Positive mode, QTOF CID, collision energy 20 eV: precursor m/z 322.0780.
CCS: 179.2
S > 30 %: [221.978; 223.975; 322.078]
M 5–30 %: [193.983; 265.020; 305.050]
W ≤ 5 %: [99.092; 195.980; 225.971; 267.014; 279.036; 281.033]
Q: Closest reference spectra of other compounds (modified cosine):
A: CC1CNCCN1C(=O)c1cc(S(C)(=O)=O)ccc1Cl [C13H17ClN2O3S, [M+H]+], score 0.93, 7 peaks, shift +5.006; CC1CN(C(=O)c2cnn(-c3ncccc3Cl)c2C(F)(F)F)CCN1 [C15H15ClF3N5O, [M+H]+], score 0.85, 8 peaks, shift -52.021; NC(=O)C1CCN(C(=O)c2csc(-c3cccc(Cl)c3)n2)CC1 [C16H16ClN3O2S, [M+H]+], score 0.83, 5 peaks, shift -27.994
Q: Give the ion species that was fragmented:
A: [M+H]+
Q: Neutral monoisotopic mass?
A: 321.0703
Q: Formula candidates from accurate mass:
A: C15H16ClN3OS (+1.4 ppm), C11H17FN3O3PS (-1.6 ppm), C8H17ClFN3O7 (-9.9 ppm); 72 CHNOPSFCl formulas within 10 ppm
Q: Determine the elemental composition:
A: C15H16ClN3OS
Q: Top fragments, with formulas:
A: 265.020 C12H10ClN2OS+, 221.978 C10H5ClNOS+, 193.983 C9H5ClNS+
Q: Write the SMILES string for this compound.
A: O=C(c1cnc(-c2ccccc2Cl)s1)N1CCNCC1C
